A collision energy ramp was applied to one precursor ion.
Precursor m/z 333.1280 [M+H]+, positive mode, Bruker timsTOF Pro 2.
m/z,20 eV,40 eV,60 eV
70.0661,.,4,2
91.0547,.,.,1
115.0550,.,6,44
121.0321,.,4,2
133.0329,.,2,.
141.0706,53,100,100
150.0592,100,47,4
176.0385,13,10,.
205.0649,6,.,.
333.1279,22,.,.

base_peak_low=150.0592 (C5H12NO2S+); base_peak_high=141.0706 (C11H9+)
FRAGMENTS: 176.0385 C6H10NO3S+; 150.0592 C5H12NO2S+; 141.0706 C11H9+
FORMULA: C17H20N2O3S
SMILES: CS(=O)(=O)C1CCN(C(=O)NCc2ccc3ccccc3c2)C1
